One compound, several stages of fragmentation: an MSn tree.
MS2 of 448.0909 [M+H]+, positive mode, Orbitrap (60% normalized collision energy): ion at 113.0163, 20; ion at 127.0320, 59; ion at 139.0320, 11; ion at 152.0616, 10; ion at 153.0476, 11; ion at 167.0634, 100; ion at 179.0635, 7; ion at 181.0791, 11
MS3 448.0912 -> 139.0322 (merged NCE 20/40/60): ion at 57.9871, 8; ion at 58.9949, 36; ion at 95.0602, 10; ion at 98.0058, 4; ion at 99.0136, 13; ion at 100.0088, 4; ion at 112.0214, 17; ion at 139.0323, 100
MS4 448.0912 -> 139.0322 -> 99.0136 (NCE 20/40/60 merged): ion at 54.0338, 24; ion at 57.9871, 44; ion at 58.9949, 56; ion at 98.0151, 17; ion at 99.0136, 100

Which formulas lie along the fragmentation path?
C21H23ClN3O2S2+ -(C15H16ClNO2S)-> C6H7N2S+ -(C2H2N)-> C4H5NS+
formula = C21H22ClN3O2S2
smiles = O=S(=O)(NCC1CCCN(c2nccs2)C1)c1cccc(-c2ccc(Cl)cc2)c1
